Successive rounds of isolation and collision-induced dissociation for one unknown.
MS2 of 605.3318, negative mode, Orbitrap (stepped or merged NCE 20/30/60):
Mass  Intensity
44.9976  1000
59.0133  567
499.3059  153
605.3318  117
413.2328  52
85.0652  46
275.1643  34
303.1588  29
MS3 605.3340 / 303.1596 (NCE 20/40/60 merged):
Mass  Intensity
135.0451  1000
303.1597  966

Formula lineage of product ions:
C33H49O10-, minus C15H26O6 gives C18H23O4-
ADDUCT	[M+HCOO]-
FORMULA	C32H48O8
CLASS	Lipids and lipid-like molecules > Steroids and steroid derivatives
SMILES	CC(=O)OC(C)(C)C=CC(=O)C(C)(O)C1C(O)CC2(C)C3CC=C4C(CC(O)C(O)C4(C)C)C3(C)C(=O)CC12C
NAME	CUCURBITACIN Q1
MAIN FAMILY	Elaeocarpaceae
